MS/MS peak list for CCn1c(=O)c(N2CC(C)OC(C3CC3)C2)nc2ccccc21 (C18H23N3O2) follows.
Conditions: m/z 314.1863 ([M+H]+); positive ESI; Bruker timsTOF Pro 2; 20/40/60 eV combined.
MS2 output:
peak_mz:119.061 intensity:9, peak_mz:133.064 intensity:8, peak_mz:161.062 intensity:19, peak_mz:175.087 intensity:16, peak_mz:189.092 intensity:10, peak_mz:202.098 intensity:24
peak_mz:230.130 intensity:100, peak_mz:314.187 intensity:44
